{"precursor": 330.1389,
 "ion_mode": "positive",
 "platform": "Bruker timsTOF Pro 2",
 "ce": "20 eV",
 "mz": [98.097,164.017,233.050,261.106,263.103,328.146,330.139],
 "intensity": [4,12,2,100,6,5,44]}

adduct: [M+H]+
formula: C16H19N5OS
fragments: 261.106 C14H17N2OS+, 164.017 C8H6NOS+, 98.097 C6H12N+
groups: tertiary amine; piperidine; furan; thiazole
smiles: c1coc(-c2nc(CN3CCCCC3Cn3cncn3)cs2)c1
